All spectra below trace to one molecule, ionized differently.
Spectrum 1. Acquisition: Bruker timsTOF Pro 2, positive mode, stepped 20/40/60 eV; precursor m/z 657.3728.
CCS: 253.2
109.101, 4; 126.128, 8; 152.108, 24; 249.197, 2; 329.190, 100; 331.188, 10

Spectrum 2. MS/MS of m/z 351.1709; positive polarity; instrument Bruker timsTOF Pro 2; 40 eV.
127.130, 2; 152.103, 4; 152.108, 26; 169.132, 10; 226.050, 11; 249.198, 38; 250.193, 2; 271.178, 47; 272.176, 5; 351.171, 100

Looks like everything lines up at 328.1828 from 657.3728 as [2M+H]+; 328.1817 from 351.1709 as [M+Na]+ neutral.
1. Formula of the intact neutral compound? C16H28N2O3S
2. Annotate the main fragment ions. from the [2M+H]+ precursor, 329.190 C16H29N2O3S+, 152.108 C9H14NO+, 126.128 C8H16N+, 109.101 C8H13+
3. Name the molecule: N-(3-methanesulfonylcyclohexyl)-octahydro-1H-isoindole-2-carboxamide
4. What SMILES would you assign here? CS(=O)(=O)C1CCCC(NC(=O)N2CC3CCCCC3C2)C1
